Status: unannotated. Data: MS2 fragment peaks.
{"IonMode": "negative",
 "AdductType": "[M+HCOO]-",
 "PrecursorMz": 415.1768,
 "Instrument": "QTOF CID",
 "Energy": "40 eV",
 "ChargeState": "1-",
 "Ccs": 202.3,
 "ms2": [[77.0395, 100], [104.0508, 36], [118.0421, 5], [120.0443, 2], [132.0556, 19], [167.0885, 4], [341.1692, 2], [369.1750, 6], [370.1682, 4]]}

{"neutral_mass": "370.1794", "fragments": "369.1750 C23H21N4O-, 167.0885 C13H11-, 118.0421 C6H4N3-, 77.0395 C6H5-", "formula": "C23H22N4O", "smiles": "O=C(Cn1nnc2ccccc21)NCCC(c1ccccc1)c1ccccc1"}
